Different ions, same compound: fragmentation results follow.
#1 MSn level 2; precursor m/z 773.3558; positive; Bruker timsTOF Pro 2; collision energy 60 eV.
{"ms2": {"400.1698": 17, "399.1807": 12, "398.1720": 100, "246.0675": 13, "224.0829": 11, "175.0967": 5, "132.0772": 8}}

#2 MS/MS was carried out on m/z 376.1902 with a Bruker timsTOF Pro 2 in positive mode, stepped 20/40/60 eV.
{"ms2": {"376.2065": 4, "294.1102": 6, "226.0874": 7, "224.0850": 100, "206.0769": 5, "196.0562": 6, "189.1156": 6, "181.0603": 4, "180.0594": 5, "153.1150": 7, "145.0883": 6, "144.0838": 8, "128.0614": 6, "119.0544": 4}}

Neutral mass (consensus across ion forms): 375.1833 from 773.3558 as [2M+Na]+, 375.1829 from 376.1902 as [M+H]+
formula	C19H26ClN5O
fragments	from the [2M+Na]+ precursor, 398.1720 C19H26ClN5NaO+, 224.0829 C12H15ClNO+, 175.0967 C9H11N4+
smiles	CC(c1nnnn1C1CCCCC1)N1CCOC(c2cccc(Cl)c2)C1
name	2-(3-chlorophenyl)-4-[1-(1-cyclohexyl-1H-1,2,3,4-tetrazol-5-yl)ethyl]morpholine
